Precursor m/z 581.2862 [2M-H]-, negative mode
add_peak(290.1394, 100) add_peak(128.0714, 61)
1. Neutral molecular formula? C16H21NO4
2. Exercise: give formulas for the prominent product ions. 290.1394 C16H20NO4-, 128.0714 C6H10NO2-
3. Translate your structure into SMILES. C1(C)(C(=O)O)CCN(C(=O)Cc2ccc(OCC)cc2)C1
4. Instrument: Bruker timsTOF Pro 2
5. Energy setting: 20/40/60 eV combined
6. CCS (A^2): 231.7
